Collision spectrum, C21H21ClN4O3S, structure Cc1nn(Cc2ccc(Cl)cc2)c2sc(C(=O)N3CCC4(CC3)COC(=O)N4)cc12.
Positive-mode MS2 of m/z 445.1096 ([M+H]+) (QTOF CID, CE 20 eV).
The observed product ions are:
strong (>30%): 125.0160 289.0208 [C14H10ClN2OS+] 445.1111 [C21H22ClN4O3S+]
medium (5-30%): 183.0770 [C8H11N2O3+] 263.0414 [C13H12ClN2S+]
weak (<5%): 165.0125 [C7H5N2OS+]
Collision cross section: 216.1
